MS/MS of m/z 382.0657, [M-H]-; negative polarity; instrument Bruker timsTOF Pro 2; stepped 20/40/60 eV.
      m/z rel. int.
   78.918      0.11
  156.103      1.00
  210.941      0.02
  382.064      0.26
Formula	C17H22BrNO4
Fragments	156.103 C8H14NO2-; 78.918 Br-
Smiles	C(C(=O)N1CCCC(CCC(=O)O)C1)c1cc(Br)ccc1OC
Name	3-{1-[2-(5-bromo-2-methoxyphenyl)acetyl]piperidin-3-yl}propanoic acid
